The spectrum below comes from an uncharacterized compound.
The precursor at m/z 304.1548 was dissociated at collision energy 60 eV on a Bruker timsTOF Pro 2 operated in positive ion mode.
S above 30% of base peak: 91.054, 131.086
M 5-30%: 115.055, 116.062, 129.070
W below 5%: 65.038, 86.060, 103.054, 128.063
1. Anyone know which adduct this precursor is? [M+H]+
2. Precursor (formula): C17H22NO4+
3. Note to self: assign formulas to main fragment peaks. 131.086 C10H11+, 129.070 C10H9+, 116.062 C9H8+, 115.055 C9H7+, 91.054 C7H7+
4. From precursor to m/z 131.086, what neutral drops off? C7H11NO4
5. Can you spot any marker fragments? 91.054 = benzyl/tropylium
6. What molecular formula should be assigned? C17H21NO4
7. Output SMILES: COC(=O)C1(NC(=O)C2CCCc3ccccc32)CC(O)C1
